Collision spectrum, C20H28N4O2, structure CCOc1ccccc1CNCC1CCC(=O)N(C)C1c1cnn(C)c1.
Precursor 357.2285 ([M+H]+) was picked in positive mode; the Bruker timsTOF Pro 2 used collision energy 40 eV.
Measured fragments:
WEAK [≤ 5 %] | 79.0546 [C6H7+], 105.0704 [C8H9+], 117.0707 [C9H9+], 121.0769 [C7H9N2+], 163.0872 [C9H11N2O+]
MEDIUM [5–30 %] | 107.0500 [C7H7O+], 107.0865 [C8H11+], 194.1288 [C10H16N3O+]
STRONG [> 30 %] | 91.0550 [C7H7+], 135.0813 [C9H11O+]
Collision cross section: 186.7
